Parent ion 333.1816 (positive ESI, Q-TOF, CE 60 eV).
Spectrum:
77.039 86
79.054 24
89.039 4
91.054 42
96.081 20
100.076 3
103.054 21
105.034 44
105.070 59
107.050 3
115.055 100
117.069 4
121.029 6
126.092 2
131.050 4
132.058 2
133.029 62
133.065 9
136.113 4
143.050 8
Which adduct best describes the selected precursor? [M+H]+. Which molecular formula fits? C18H24N2O4. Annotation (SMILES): CNC(=O)CC1(O)CCCN(C(=O)c2ccccc2OC2CC2)C1. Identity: 2-[1-(2-cyclopropoxybenzoyl)-3-hydroxypiperidin-3-yl]-N-methylacetamide.
